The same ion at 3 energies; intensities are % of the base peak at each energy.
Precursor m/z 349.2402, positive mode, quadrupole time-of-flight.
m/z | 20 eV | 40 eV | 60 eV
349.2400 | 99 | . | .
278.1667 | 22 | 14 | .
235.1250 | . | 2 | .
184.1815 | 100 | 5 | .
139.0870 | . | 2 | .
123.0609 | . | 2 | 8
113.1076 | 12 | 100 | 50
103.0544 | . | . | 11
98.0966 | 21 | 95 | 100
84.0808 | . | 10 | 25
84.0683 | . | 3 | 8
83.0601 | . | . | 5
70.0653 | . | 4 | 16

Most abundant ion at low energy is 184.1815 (C10H22N3+); at high energy it is 98.0966 (C6H12N+).
{"adduct": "[M+H]+", "fragments": "278.1667 C15H21FN3O+, 184.1815 C10H22N3+, 113.1076 C6H13N2+, 103.0544 C8H7+, 98.0966 C6H12N+, 84.0808 C5H10N+, 70.0653 C4H8N+", "formula": "C19H29FN4O", "smiles": "O=C(NCCc1ccc(F)cc1)N1CCN(CCN2CCCC2)CC1"}
